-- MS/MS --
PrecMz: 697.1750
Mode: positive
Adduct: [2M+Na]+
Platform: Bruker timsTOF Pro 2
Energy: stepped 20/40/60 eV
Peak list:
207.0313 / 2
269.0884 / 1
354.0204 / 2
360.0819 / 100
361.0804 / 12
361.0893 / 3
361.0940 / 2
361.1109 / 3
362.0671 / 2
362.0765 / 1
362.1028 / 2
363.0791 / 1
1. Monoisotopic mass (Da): 337.0919
2. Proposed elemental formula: C15H19N3O2S2
3. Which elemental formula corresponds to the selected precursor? C30H38N6NaO4S4+
